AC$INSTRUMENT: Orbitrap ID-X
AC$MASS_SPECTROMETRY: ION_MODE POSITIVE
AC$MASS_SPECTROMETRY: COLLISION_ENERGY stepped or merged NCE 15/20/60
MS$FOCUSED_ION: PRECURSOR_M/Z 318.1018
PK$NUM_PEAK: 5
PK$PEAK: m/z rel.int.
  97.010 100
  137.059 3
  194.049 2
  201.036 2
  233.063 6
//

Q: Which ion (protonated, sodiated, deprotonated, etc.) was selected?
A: [M+H]+
Q: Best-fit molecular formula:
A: C14H15N5O2S
Q: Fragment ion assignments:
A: 233.063 C13H13O2S+; 97.010 C5H5S+
Q: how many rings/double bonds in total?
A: 10
Q: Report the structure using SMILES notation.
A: COc1cc(CNc2nn[nH]n2)ccc1OCc1cccs1
